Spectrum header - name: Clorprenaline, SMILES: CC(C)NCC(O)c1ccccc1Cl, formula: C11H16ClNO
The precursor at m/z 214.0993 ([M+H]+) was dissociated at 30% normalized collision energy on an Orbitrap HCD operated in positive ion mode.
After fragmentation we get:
mz 118.0650, int 191, id C8H8N+; mz 119.0729, int 111, id C8H9N+; mz 154.0417, int 999, id C8H9ClN+
mz 196.0887, int 151, id C11H15ClN+
